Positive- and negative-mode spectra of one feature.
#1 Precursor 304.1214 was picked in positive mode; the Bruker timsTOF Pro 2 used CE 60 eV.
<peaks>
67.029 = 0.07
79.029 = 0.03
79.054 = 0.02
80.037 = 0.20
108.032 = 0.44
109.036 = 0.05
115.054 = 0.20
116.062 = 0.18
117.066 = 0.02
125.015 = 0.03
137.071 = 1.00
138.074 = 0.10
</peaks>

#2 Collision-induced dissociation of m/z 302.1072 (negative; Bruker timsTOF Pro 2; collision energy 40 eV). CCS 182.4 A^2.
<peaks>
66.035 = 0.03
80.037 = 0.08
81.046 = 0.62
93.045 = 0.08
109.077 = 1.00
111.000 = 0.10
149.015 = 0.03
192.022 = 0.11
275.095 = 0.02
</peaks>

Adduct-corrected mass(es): 303.1141 from 304.1214 as [M+H]+; 303.1145 from 302.1072 as [M-H]-.
formula: C16H18ClN3O
fragments: from the [M+H]+ precursor, 137.071 C7H9N2O+; 116.062 C9H8+; 115.054 C9H7+; 80.037 C4H4N2+; 67.029 C3H3N2+
smiles: CCCc1cc(C(=O)NC2CC2c2ccc(Cl)cc2)[nH]n1
